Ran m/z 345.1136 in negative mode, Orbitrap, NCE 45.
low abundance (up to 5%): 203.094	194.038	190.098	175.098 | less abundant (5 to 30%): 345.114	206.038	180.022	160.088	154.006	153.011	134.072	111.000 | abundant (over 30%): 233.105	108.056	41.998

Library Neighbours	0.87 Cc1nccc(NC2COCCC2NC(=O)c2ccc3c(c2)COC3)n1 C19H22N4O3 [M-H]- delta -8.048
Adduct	[M-H]-
Neutral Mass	346.1197
Candidate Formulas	C15H18N6O2S (-0.9 ppm), C15H24ClN2O3P (-1.2 ppm), C17H19ClN4O2 (+3.5 ppm), C9H24Cl2N8S (-3.7 ppm), C10H22N2O11 (-4.3 ppm); 44 CHNOPSFCl formulas within 5 ppm
Formula	C17H19ClN4O2
Fragments	233.105 C11H13N4O2-; 108.056 C5H6N3-; 41.998 CNO-
Groups	amide; benzene ring; pyrimidine; aryl chloride
Smiles	Cc1nccc(NC2COCCC2NC(=O)c2ccc(Cl)cc2)n1
